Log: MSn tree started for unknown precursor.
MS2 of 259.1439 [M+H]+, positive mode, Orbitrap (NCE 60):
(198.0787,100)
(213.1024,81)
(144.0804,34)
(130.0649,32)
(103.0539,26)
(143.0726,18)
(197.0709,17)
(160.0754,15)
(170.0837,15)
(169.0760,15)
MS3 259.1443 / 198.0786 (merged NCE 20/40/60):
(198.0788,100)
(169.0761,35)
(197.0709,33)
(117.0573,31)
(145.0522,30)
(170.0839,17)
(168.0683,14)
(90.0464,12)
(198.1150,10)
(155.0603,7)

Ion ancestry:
C15H19N2O2+, minus C3H9O gives C12H10N2O+
Formula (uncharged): C15H18N2O2
Structure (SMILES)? COc1cccc2c(N3CCCC(O)C3)nccc12
